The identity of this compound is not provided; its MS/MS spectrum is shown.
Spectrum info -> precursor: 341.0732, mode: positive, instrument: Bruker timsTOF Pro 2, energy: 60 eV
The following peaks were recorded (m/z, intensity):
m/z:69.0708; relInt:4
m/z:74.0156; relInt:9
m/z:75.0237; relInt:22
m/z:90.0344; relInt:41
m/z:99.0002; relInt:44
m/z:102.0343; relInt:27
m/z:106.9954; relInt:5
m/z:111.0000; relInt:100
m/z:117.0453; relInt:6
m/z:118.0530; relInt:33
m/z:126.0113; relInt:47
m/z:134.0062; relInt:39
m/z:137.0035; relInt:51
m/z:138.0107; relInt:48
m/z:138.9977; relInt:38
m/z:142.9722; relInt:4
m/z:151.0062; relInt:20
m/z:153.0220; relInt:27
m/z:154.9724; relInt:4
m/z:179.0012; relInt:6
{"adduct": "[M+H]+", "neutral_mass": "340.0648", "precursor_ion": "C15H18ClN2O3S+", "formula": "C15H17ClN2O3S", "rdbe": "8", "smiles": "CCCCC(Sc1nnc(-c2ccccc2Cl)o1)C(=O)OC"}
